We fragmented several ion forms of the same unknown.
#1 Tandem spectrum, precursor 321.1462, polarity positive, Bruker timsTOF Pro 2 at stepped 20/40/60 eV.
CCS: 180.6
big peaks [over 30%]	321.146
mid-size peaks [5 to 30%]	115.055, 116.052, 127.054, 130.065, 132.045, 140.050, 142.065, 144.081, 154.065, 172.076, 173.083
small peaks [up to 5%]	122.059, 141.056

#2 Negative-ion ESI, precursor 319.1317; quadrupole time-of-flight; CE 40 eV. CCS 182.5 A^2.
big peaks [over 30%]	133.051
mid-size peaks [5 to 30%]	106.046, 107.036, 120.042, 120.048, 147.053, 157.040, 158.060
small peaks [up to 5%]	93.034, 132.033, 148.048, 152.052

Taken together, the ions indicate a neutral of 320.1389 from 321.1462 as [M+H]+; 320.1390 from 319.1317 as [M-H]-.
- Which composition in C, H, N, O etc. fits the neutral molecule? C17H16N6O
- Note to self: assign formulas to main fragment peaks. from the [M+H]+ precursor, 172.076 C11H10NO+; 154.065 C11H8N+; 144.081 C10H10N+; 142.065 C10H8N+; 127.054 C10H7+
- Elucidated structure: COc1cc(CNc2cc(C)nc3ncnn23)c2ccccc2n1
